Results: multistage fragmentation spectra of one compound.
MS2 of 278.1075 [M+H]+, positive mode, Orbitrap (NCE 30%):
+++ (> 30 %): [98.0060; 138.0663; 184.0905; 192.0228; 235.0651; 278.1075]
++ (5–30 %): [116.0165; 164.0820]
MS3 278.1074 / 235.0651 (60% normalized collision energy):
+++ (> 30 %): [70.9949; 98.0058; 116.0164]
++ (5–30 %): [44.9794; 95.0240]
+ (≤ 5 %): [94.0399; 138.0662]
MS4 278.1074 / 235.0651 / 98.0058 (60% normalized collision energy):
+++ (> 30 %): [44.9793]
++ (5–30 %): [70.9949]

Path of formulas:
C12H16N5OS+, minus C2H5N gives C10H11N4OS+, minus C6H7N3O gives C4H4NS+
{"formula": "C12H15N5OS", "smiles": "O=C(c1ccn[nH]1)N1CCN(Cc2cscn2)CC1"}
